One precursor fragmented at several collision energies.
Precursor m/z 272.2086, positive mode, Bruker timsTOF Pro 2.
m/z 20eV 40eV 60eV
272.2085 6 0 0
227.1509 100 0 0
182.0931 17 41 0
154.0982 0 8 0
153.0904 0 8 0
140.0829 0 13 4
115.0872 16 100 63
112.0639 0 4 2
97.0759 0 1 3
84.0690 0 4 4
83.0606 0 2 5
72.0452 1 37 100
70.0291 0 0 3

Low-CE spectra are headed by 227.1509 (C10H19N4O2+); high-CE spectra are headed by 72.0452 (C3H6NO+).
adduct	[M+H]+
fragments	227.1509 C10H19N4O2+, 182.0931 C8H12N3O2+, 140.0829 C6H10N3O+, 115.0872 C5H11N2O+, 72.0452 C3H6NO+
formula	C12H25N5O2
smiles	CN(C)C(=O)NCCN1CCN(C(=O)N(C)C)CC1
